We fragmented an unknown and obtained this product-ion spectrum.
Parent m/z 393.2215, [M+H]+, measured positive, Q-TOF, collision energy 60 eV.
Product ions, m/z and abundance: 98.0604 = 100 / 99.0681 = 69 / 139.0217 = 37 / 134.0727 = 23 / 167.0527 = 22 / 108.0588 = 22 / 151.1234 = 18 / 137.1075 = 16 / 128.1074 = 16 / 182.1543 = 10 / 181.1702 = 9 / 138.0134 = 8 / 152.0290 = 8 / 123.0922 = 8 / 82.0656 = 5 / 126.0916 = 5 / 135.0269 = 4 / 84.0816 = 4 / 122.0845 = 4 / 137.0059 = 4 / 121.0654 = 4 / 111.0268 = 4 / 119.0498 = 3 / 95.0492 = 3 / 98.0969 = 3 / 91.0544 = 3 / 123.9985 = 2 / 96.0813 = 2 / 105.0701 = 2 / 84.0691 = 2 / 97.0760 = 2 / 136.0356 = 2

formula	C21H32N2O3S
smiles	COc1ccc(SC(C)C(=O)N2CCN(C(=O)C(C)(C)C)CC2(C)C)cc1
